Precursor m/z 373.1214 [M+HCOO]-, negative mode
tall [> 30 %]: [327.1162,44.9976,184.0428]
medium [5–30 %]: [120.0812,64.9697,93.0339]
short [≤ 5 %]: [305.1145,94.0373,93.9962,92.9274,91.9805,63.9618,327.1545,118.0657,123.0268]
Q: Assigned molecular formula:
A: C18H20N2O2S
Q: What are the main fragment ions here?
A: 327.1162 C18H19N2O2S-; 184.0428 C8H10NO2S-; 64.9697 HO2S-
Q: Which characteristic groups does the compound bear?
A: sulfonamide, benzene ring, indole
Q: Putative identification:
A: N-[2-(1H-indol-3-yl)ethyl]-N,4-dimethylbenzenesulfonamide
Q: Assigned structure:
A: c1cc(C)ccc1S(=O)(=O)N(C)CCc1c[nH]c2ccccc12
Q: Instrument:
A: Orbitrap ID-X
Q: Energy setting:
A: merged NCE 15/20/60
